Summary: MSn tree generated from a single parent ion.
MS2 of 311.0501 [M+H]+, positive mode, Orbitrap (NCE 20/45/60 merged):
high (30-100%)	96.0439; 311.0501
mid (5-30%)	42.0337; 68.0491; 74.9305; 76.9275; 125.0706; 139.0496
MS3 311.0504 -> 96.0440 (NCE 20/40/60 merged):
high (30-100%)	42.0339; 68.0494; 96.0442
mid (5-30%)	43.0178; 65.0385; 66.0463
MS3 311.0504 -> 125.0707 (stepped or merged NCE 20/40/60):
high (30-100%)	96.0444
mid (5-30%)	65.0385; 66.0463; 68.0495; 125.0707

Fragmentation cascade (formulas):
C12H16BrN4O+ -(C7H10BrN3)-> C5H6NO+
C12H16BrN4O+ -(C6H7BrN2)-> C6H9N2O+
{"formula": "C12H15BrN4O", "smiles": "Cc1cc(CN2CC(Cn3cc(Br)cn3)C2)on1"}
